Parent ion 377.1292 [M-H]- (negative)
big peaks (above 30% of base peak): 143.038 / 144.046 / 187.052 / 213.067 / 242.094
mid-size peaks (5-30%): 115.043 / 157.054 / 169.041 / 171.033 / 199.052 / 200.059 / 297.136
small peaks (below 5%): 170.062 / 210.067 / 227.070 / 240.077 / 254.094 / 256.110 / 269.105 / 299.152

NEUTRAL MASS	378.1362
FORMULA	C17H22N4O4S
PRECURSOR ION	C17H21N4O4S-
GROUPS	amide; tertiary amine; sulfonamide; benzene ring; pyridine; piperazine
NAME	N-[2-(4-methanesulfonylpiperazin-1-yl)ethyl]-4-oxo-1,4-dihydroquinoline-3-carboxamide
SMILES	CS(=O)(=O)N1CCN(CCNC(=O)c2c[nH]c3ccccc3c2=O)CC1
INSTRUMENT	Bruker timsTOF Pro 2
COLLISION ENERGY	60 eV
CCS	181.7
